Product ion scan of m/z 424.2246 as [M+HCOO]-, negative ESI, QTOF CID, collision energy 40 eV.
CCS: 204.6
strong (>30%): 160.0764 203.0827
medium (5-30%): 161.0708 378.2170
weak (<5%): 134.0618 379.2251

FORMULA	C23H29N3O2
GROUPS	amide; urea; benzene ring; piperidine
SMILES	CC(=O)Nc1cccc(C(C)NC(=O)N2CCC(Cc3ccccc3)CC2)c1
